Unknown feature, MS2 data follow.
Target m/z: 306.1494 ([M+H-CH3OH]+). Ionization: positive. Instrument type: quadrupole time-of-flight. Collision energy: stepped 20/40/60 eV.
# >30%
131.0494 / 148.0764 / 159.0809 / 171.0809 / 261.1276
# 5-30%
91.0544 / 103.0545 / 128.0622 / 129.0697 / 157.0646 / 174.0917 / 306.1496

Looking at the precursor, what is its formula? C20H20NO2+
Molecular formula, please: C21H23NO3
Functional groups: amide; methoxy; benzene ring; furan
Structure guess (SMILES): COCc1cccc(CC(=O)NC(C)c2oc3ccccc3c2C)c1
